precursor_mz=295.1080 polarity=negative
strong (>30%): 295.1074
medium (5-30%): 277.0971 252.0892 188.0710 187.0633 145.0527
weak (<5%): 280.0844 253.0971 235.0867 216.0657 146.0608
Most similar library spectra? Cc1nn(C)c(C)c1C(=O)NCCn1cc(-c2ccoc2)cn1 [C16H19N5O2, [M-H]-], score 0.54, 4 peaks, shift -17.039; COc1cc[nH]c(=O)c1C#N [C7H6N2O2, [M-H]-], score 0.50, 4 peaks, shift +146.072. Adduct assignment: [M-H]-. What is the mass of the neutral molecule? 296.1161. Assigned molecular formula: C17H16N2O3. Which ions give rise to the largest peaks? 277.0971 C17H13N2O2-, 252.0892 C15H12N2O2-, 188.0710 C11H10NO2-, 187.0633 C11H9NO2-, 145.0527 C9H7NO-. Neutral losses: H2O (water) to 277.0971. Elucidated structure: Cc1noc(C)c1-c1cc(O)cc(C(O)c2cccnc2)c1. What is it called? OXFBD04. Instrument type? Orbitrap ID-X. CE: NCE 20.
